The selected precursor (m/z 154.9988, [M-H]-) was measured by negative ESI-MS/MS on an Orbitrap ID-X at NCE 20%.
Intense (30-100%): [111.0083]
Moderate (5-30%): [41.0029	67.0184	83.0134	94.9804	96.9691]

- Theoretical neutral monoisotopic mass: 156.0059
- Fragment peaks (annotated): 111.0083 C5H3O3-; 83.0134 C4H3O2-; 67.0184 C4H3O-
- Annotation, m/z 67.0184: C4H3O-
- List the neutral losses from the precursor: CO2 (carbon dioxide) to 111.0083
- Assigned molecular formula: C6H4O5
- Rings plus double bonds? 5
- Structural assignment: O=C(O)c1ccc(C(=O)O)o1
- What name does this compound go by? 2,5-Furandicarboxylic acid
